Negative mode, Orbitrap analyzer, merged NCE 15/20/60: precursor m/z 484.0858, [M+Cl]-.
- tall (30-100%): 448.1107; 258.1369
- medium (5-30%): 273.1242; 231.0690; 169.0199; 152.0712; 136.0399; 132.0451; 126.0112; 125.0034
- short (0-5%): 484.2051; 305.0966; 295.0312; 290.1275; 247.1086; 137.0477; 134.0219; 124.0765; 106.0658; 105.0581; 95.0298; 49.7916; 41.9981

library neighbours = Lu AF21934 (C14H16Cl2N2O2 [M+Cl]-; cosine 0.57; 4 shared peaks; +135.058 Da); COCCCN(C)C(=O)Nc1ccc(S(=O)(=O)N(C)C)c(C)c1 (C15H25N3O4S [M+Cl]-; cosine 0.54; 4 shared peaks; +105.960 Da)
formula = C21H24ClN3O4S
smiles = CCC1CC(C(=O)Nc2ccc(C)c(S(=O)(=O)Nc3ccc(Cl)cc3)c2)CC(=O)N1
